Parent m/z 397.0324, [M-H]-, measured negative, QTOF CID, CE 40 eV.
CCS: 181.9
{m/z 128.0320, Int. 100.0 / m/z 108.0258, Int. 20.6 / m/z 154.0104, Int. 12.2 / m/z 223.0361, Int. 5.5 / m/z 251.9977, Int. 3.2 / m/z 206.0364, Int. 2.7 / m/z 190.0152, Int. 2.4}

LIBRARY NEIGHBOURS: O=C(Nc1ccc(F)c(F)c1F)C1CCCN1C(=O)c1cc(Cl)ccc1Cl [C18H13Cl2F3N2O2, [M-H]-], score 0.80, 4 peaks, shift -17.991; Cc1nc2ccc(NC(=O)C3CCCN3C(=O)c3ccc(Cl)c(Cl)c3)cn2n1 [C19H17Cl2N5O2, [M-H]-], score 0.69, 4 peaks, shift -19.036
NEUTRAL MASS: 398.0400
CANDIDATE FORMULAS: C18H14Cl2F2N2O2 (-0.9 ppm), C25H9F3S (+5.0 ppm), C17H13F3N2O2S2 (+6.6 ppm), C13H9F6N4O2P (+7.4 ppm); 252 CHNOPSFCl formulas within 10 ppm
FORMULA: C18H14Cl2F2N2O2
SMILES: O=C(Nc1cc(F)ccc1F)C1CCCN1C(=O)c1cc(Cl)ccc1Cl
